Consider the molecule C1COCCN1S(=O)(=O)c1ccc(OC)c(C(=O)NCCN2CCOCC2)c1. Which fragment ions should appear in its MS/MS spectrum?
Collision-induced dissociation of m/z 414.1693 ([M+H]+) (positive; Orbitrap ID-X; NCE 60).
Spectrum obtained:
86.060:20 114.091:14 135.044:24 151.039:17 163.063:10 176.071:100 177.078:64 178.086:18 192.065:9 193.073:12 194.081:27 196.006:15 199.006:23 240.032:30 242.048:14 327.101:64
